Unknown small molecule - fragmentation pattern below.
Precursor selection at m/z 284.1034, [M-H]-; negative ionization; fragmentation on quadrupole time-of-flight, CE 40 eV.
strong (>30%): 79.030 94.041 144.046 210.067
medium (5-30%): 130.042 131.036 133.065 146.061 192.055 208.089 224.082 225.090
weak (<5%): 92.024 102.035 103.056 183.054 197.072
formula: C15H15N3O3
smiles: COc1cccc2c1CCN(c1ncncc1C(=O)O)C2
